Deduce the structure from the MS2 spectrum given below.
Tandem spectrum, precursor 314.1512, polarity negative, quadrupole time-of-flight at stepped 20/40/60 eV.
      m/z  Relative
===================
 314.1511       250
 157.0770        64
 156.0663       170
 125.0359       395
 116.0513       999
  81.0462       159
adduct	[M-H]-
neutral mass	315.1583
precursor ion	C17H20N3O3-
fragments	157.0770 C10H9N2-; 156.0663 C7H10NO3-; 81.0462 C4H5N2-
formula	C17H21N3O3
rdbe	9
groups	amide; alcohol; benzene ring; pyrazole
smiles	Cc1cc(C(=O)NCC2(O)CCOCC2)nn1-c1ccccc1
